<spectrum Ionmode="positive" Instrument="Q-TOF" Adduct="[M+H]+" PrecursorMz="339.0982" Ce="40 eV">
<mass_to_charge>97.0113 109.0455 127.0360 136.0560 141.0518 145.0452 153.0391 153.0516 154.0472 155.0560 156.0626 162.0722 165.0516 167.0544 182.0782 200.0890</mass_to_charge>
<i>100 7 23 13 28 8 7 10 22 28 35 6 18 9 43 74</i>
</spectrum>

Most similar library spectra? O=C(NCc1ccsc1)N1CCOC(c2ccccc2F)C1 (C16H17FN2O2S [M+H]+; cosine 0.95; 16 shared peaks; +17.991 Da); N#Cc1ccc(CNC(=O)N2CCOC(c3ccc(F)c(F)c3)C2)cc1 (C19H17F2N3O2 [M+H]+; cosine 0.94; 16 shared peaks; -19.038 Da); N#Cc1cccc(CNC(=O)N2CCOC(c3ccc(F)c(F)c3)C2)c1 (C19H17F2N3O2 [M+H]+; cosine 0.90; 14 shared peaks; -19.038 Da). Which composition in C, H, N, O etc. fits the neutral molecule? C16H16F2N2O2S. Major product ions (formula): 200.0890 C10H12F2NO+; 182.0782 C10H10F2N+; 156.0626 C8H8F2N+; 141.0518 C8H7F2+; 127.0360 C7H5F2+. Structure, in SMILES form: O=C(NCc1ccsc1)N1CCOC(c2ccc(F)c(F)c2)C1.
